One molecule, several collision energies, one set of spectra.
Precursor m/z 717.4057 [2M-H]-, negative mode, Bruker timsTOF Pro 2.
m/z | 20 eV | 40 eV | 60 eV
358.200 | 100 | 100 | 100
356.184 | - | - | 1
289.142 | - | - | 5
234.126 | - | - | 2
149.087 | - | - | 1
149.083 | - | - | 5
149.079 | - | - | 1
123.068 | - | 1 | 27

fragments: 358.200 C17H24N7O2-; 123.068 C5H7N4-
formula: C17H25N7O2
smiles: Cc1n[nH]c(N2CCN(C(=O)c3c4c(nn3C)C(C)OC(C)C4)CC2)n1
